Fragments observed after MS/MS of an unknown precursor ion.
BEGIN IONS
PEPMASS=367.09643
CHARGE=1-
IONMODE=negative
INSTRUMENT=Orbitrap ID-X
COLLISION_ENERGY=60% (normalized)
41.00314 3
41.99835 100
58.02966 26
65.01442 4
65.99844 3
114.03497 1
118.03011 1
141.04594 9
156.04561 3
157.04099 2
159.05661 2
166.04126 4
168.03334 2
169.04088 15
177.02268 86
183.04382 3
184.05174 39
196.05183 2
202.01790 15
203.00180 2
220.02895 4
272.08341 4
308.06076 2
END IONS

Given [M-H]-, one obtains M = 367.09643 + 1.0073 = 368.1037 Da.
67 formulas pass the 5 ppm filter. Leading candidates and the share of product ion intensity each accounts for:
C18H17N4O3P -0.3 ppm, 100%
C19H17ClN4O2 -0.8 ppm, 100%
C17H13FN6O3 +1.1 ppm, 100%
Both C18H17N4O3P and C19H17ClN4O2 rationalize the MS/MS pattern to the same extent, and the correct formula is C19H17ClN4O2 (-0.8 ppm, RDBE 13).
My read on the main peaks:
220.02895 C10H7ClN3O-, loss of C9H9NO
202.01790 C10H5ClN3-, loss of C9H11NO2
184.05174 C10H6N3O-, loss of C9H10ClNO
177.02268 C9H6ClN2-, loss of C10H10N2O2
169.04088 C10H5N2O-, loss of C9H11ClN2O
166.04126 C10H4N3-, loss of C9H12ClNO2
141.04594 C9H5N2-, loss of C10H11ClN2O2
58.02966 C2H4NO-, loss of C17H12ClN3O
41.99835 CNO-, loss of C18H16ClN3O; cyanate
Fragment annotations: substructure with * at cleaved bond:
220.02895 *NC(=O)c1cn[nH]c1-c1ccccc1Cl
184.05174 *NC(=O)c1cn[nH]c1-c1ccccc1*
177.02268 *c1cn[nH]c1-c1ccccc1Cl
169.04088 *C(=O)c1cn[nH]c1-c1ccccc1*
Formula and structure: C19H17ClN4O2; NC(=O)CC(NC(=O)c1cn[nH]c1-c1ccccc1Cl)c1ccccc1
Chiral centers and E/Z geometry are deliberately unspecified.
